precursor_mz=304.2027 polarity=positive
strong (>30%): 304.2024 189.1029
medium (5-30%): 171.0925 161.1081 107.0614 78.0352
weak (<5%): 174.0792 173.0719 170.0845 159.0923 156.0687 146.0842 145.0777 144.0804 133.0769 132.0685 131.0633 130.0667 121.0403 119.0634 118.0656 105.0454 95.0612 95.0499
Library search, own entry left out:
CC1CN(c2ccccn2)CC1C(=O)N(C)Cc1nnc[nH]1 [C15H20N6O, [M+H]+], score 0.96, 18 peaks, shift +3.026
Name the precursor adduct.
[M+H]+
What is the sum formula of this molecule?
C17H25N3O2
functional_groups:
amide, alcohol, pyridine, pyrrolidine
Enter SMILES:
C(=O)(C1CN(c2ccccn2)CC1C)N(C)CC1CC(O)C1
MS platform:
Bruker timsTOF Pro 2
Energy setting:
20/40/60 eV combined
CCS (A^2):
172.1
